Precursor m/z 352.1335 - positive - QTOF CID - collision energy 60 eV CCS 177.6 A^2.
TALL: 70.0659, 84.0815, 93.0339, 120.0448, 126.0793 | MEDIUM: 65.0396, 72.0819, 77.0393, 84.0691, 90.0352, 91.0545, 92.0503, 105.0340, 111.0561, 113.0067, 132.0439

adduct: [M+H]+
fragments: 126.0793 C6H10N2O+; 93.0339 C6H5O+; 70.0659 C4H8N+
diagnostic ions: 77.0393 = phenyl; 70.0659 = pyrrolinium (proline/pyrrolidine immonium)
formula: C16H21N3O4S
smiles: CC(C)c1nnc(COc2ccccc2S(=O)(=O)N2CCCC2)o1
